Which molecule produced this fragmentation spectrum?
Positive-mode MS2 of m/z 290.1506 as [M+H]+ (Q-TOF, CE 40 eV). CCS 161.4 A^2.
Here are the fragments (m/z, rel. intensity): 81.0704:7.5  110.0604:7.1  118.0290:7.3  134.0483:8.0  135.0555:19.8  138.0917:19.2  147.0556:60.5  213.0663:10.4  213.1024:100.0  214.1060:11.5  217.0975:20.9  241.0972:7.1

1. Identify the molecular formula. C15H19N3O3
2. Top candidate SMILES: CNC(=O)CC1(O)CCCN(c2nccc3occc23)C1
3. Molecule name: 2-(1-{furo[3,2-c]pyridin-4-yl}-3-hydroxypiperidin-3-yl)-N-methylacetamide
